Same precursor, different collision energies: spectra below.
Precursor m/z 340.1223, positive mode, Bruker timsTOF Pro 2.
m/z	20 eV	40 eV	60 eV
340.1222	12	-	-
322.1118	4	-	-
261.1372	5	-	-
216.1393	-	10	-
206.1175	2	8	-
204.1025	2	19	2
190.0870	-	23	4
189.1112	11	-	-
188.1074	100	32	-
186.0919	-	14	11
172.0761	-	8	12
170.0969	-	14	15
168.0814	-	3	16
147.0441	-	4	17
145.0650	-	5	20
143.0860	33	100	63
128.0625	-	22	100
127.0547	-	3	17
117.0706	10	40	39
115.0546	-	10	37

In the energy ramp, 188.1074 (C12H14NO+) starts as the base peak and 128.0625 (C10H8+) ends as it.
{"adduct": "[M+H]+", "fragments": "204.1025 C12H14NO2+; 190.0870 C11H12NO2+; 188.1074 C12H14NO+; 186.0919 C12H12NO+; 172.0761 C11H10NO+; 170.0969 C12H12N+; 168.0814 C12H10N+; 147.0441 C9H7O2+", "formula": "C16H21NO5S", "smiles": "CC(C(=O)N1CCC(c2ccccc2C(=O)O)CC1)S(C)(=O)=O"}
